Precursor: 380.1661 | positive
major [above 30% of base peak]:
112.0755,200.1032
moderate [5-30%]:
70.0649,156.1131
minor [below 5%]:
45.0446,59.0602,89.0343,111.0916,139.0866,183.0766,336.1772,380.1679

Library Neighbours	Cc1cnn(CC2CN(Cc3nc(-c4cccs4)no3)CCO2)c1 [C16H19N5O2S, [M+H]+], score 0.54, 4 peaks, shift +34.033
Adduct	[M+H]+
Formula	C14H25N3O9
Smiles	CC1OC(OC2C(O)C(O)C(O)C(O)C2O)C(N)CC1N=C(N)C(=O)O
Name	Kasuminl
Main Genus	Streptomyces
Instrument	Orbitrap ID-X
Collision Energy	15% (normalized)
